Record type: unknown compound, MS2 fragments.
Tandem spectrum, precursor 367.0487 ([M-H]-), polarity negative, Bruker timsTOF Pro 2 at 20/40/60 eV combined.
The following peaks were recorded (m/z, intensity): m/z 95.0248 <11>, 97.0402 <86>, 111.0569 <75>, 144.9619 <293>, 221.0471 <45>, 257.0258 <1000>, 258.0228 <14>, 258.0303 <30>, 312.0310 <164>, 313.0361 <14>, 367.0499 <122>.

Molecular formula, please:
C14H14Cl2N6O2
Inferred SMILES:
O=C(Cn1cnnn1)N1CCN(C(=O)c2ccc(Cl)cc2Cl)CC1
